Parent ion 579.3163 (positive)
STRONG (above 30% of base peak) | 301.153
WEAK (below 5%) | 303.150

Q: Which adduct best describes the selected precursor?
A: [2M+Na]+
Q: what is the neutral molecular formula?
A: C15H22N2O3
Q: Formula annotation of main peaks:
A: 301.153 C15H22N2NaO3+
Q: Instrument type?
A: Bruker timsTOF Pro 2
Q: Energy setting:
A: 20/40/60 eV combined
Q: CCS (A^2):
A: 235.9
